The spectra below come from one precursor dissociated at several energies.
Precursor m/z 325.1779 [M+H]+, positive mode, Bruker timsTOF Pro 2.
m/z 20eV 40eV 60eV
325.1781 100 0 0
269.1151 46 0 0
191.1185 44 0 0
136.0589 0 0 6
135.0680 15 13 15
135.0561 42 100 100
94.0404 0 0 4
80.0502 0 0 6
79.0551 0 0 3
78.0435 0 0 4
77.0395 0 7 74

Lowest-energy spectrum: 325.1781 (C17H21N6O+) on top. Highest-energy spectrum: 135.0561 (C7H7N2O+) on top.
FRAGMENTS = 269.1151 C13H13N6O+; 191.1185 C11H15N2O+; 135.0680 C6H7N4+; 135.0561 C7H7N2O+
FORMULA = C17H20N6O
SMILES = CC(C)(C)n1nc(C(=O)Nc2ccnc3ccnn23)cc1C1CC1
